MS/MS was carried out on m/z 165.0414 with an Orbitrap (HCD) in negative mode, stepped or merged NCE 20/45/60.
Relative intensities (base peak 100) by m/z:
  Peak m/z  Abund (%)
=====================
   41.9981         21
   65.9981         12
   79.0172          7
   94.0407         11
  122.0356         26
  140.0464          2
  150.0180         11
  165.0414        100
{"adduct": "[M-H]-", "neutral_losses": "CH3 (a methyl radical) to 150.0180", "formula": "C6H6N4O2", "np_class": "Alkaloids / Pseudoalkaloids / Purine alkaloids", "smiles": "Cn1c(=O)[nH]c(=O)c2[nH]cnc21", "name": "3-Methylxanthine", "reported_from": "Symplegma rubra"}
